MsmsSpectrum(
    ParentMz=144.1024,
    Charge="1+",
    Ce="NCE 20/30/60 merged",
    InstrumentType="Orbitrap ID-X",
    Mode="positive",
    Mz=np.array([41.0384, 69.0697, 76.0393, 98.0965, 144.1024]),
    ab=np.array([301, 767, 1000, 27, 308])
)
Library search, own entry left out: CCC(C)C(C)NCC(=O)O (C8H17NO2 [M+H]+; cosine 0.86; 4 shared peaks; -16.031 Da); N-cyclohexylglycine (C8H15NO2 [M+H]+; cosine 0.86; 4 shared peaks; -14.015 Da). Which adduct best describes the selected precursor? [M+H]+. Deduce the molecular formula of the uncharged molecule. C7H13NO2. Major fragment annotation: 76.0393 C2H6NO2+; 69.0697 C5H9+; 41.0384 C3H5+. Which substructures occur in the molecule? carboxylic acid, secondary amine. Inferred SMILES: O=C(O)CNC1CCCC1. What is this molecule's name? 2-(cyclopentylamino)acetic acid.
